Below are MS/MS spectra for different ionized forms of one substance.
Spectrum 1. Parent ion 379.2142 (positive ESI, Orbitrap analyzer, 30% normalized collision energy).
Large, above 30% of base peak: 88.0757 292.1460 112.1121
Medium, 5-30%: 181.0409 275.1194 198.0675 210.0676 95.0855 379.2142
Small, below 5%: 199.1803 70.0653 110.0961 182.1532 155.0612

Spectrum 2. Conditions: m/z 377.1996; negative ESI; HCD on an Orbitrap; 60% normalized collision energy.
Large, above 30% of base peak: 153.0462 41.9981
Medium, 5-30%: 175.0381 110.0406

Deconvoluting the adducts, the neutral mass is 378.2069 from 379.2142 as [M+H]+, 378.2069 from 377.1996 as [M-H]-.
Formula: C19H27FN4O3
Fragments: from the [M-H]- precursor, 175.0381 C8H5N3O2-, 110.0406 C6H5FN-, 41.9981 CNO-
Smiles: NC(=O)c1ccc(F)c(NC(=O)NCC2(N3CCOCC3)CCCCC2)c1
